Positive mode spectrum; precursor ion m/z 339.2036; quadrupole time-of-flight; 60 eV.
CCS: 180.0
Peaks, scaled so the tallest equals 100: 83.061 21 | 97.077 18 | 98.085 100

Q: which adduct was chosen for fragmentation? [M+H]+. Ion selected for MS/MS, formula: C16H27N4O4+. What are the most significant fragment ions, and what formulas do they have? 98.085 C5H10N2+; 97.077 C5H9N2+; 83.061 C4H7N2+. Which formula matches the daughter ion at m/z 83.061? C4H7N2+. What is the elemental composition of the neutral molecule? C16H26N4O4. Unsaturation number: 6. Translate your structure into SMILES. CC(C)Cc1noc(CN2CCN(C3(C(=O)O)CCOC3)CC2)n1. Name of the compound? 3-(4-{[3-(2-methylpropyl)-1,2,4-oxadiazol-5-yl]methyl}piperazin-1-yl)oxolane-3-carboxylic acid.
